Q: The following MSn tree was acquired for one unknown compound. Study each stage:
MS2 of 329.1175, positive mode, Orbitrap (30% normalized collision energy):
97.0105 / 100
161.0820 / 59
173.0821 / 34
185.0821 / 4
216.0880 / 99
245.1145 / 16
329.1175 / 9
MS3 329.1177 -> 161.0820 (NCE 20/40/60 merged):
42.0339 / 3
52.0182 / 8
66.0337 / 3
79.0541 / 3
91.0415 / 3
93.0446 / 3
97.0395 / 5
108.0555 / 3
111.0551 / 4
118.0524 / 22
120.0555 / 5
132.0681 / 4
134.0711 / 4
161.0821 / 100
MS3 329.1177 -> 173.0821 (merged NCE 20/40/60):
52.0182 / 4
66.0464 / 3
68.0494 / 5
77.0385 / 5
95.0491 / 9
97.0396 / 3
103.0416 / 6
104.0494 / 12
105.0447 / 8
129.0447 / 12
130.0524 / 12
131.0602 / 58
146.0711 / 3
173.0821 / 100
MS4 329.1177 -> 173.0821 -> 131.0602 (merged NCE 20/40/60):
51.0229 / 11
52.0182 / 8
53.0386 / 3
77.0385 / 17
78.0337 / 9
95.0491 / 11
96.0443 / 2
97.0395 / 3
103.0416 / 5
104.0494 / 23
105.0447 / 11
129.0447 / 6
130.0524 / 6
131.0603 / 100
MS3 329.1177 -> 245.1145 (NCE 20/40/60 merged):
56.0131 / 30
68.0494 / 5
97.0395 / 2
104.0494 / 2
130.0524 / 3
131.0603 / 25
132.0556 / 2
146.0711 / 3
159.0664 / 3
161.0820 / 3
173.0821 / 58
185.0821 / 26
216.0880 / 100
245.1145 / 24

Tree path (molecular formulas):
C15H17N6OS+ -(C7H8N2OS)-> C8H9N4+
C15H17N6OS+ -(C6H8N2OS)-> C9H9N4+ -(CH2N2)-> C8H7N2+
C15H17N6OS+ -(C4H4S)-> C11H13N6O+
Precursor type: [M+H]+. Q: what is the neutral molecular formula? C15H16N6OS. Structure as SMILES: Cn1nc(-c2cnccn2)cc1CNC(=O)NCc1cccs1.
